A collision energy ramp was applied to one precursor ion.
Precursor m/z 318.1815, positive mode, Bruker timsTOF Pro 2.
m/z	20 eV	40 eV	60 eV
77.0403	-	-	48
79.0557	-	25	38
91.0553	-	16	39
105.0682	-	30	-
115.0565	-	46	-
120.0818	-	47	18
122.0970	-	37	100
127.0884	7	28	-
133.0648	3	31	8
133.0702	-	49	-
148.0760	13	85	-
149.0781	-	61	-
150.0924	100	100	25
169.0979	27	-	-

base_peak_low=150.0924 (C9H12NO+); base_peak_high=122.0970 (C8H12N+)
{"adduct": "[M+H]+", "fragments": "169.0979 C8H13N2O2+, 150.0924 C9H12NO+, 148.0760 C9H10NO+, 133.0648 C9H9O+, 127.0884 C6H11N2O+, 122.0970 C8H12N+, 120.0818 C8H10N+, 115.0565 C9H7+", "formula": "C17H23N3O3", "smiles": "CC(=O)N1CCC(NC(=O)N2CCC=C(c3ccco3)C2)CC1"}
